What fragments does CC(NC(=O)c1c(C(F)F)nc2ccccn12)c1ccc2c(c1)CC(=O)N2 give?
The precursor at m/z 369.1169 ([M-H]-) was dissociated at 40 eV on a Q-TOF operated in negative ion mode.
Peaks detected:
>30%: m/z 147.037 [C8H4FN2-]; 158.062 [C10H8NO-]; 167.043 [C8H5F2N2-]
<5%: m/z 127.029 [C8H3N2-]
